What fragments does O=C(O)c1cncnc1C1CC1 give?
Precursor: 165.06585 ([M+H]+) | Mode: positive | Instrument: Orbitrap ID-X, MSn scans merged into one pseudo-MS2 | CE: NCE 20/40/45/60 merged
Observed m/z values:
strong (>30%): 165.06593 [C8H9N2O2+]
medium (5-30%): 65.03842 67.05396 92.04934 94.06499 119.06031 [C7H7N2+] 120.04431 147.05522 [C8H7N2O+]
weak (<5%): 52.01813 67.04137 82.06479 93.05715 110.05989 123.05512 [C6H7N2O+]
